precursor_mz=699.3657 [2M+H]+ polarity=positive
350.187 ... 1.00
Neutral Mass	349.1790
Formula	C21H23N3O2
Fragments	350.187 C21H24N3O2+
Rdbe	12
Instrument	Bruker timsTOF Pro 2
Collision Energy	20 eV
Ccs	265.8
